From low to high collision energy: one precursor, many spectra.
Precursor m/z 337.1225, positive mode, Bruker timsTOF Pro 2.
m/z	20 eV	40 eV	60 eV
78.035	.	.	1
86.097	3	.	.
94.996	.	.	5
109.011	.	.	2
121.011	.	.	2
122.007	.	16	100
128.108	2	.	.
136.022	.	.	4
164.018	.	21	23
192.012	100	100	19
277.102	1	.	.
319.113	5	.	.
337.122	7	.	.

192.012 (C9H6NO2S+) dominates at low energy and 122.007 (C6H4NS+) at high energy.
Adduct: [M+H]+
Fragments: 192.012 C9H6NO2S+; 164.018 C8H6NOS+; 122.007 C6H4NS+
Formula: C16H20N2O4S
Smiles: c1(C(=O)N(CCC(=O)O)CC(C)C)ccc2c(c1)NC(=O)CS2
